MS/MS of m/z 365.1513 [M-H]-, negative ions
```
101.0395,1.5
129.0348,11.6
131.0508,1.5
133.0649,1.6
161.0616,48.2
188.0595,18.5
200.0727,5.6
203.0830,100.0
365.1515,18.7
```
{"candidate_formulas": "C16H25F3N2O2S (-0.8 ppm), C21H22N2O4 (+1.7 ppm), C11H23FN8O3S (-3.3 ppm), C12H27N6O3PS (-4.7 ppm), C22H23FN2S (+5.4 ppm); 80 CHNOPSFCl formulas within 10 ppm", "formula": "C21H22N2O4", "rdbe": "12", "name": "2-{1-[3-(methoxymethyl)-1-benzofuran-2-yl]-N-methylformamido}-N-(4-methylphenyl)acetamide", "smiles": "COCc1c(C(=O)N(C)CC(=O)Nc2ccc(C)cc2)oc2ccccc12", "instrument": "Bruker timsTOF Pro 2", "collision_energy": "20 eV", "ccs": "192.7"}
